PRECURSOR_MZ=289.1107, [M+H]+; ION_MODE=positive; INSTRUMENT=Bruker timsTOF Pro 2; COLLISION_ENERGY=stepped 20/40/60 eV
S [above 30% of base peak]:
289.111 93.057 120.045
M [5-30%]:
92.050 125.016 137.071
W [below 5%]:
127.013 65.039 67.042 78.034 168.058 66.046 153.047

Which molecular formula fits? C16H17ClN2O. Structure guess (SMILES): CC(Cc1ccccc1Cl)NC(=O)Cc1cccnc1.
